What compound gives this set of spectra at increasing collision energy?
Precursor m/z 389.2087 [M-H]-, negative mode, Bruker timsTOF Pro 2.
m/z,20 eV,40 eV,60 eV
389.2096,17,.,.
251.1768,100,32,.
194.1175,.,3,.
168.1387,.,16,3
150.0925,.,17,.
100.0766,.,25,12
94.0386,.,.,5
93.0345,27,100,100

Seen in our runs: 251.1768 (C14H23N2O2-) tops the low-energy scan, 93.0345 (C6H5O-) tops the high-energy scan.
Annotated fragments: 251.1768 C14H23N2O2-, 168.1387 C10H18NO-, 150.0925 C9H12NO-, 100.0766 C5H10NO-, 93.0345 C6H5O-. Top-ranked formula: C21H30N2O5. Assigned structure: CC(C)(C)C(=O)N1CCC(C(=O)NC(C)(COc2ccccc2)C(=O)O)CC1. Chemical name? 2-{[1-(2,2-dimethylpropanoyl)piperidin-4-yl]formamido}-2-methyl-3-phenoxypropanoic acid.
